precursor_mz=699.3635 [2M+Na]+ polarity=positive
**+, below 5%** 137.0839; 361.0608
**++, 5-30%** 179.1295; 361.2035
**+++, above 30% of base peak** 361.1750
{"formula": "C18H22N6O", "smiles": "Cc1cccc(-c2noc(CN3CCCC(Cn4cncn4)C3)n2)c1", "instrument": "Bruker timsTOF Pro 2", "collision_energy": "20/40/60 eV combined", "ccs": "257.7"}
